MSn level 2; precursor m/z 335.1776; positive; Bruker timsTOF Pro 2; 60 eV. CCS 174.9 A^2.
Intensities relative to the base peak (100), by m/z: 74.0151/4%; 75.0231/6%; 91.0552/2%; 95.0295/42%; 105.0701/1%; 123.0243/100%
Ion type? [M+H]+
Determine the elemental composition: C18H23FN2O3
Structure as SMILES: NC(=O)C1CCOC1CC1CCN(C(=O)c2ccccc2F)CC1
